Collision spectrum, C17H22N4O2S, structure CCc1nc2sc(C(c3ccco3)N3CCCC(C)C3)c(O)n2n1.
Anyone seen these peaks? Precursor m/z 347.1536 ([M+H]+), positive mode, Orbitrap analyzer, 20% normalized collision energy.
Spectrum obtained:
84.0807 3
100.1117 52
208.0793 9
248.0488 100
347.1533 8
